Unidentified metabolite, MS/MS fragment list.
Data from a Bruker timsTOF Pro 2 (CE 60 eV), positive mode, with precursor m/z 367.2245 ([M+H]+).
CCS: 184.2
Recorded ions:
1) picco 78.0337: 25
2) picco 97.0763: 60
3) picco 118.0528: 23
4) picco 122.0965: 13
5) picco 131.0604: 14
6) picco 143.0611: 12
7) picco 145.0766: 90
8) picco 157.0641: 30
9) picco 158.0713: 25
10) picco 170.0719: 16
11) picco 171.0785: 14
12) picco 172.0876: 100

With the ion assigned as [M+H]+, the free molecule has mass 367.2245 - 1.0073 = 366.2172.
With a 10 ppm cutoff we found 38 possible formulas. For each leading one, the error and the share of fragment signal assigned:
C20H26N6O +1.1 ppm, 100%
C17H27FN6O2 -2.0 ppm, 96%
C18H31N4O2P -3.4 ppm, 96%
With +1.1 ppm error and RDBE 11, C20H26N6O fits the fragments better than the alternatives.
Taking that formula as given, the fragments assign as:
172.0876 C10H10N3+, loss of C10H17N3O
170.0719 C10H8N3+, loss of C10H19N3O
158.0713 C9H8N3+, loss of C11H19N3O
145.0766 C9H9N2+, loss of C11H18N4O
118.0528 C7H6N2+, loss of C13H21N4O
97.0763 C5H9N2+, loss of C15H18N4O
78.0337 C5H4N+, loss of C15H23N5O
Final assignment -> 5-amino-6-[7,7-dimethyl-1-(pyridin-2-yl)-1H,4H,5H,6H,7H,8H-pyrazolo[4,3-c]azepin-5-yl]-6-oxohexanenitrile, C20H26N6O, CC1(C)Cc2c(cnn2-c2ccccn2)CN(C(=O)C(N)CCCC#N)C1
